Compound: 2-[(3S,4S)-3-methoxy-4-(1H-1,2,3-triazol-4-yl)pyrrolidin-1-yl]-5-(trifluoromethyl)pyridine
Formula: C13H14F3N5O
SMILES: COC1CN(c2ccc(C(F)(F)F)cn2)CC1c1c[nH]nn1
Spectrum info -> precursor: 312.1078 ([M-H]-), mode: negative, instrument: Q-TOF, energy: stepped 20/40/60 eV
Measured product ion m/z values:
strong (>30%): 312.108 280.081
medium (5-30%): 225.064 161.033 205.059 252.075 165.046
weak (<5%): 238.061
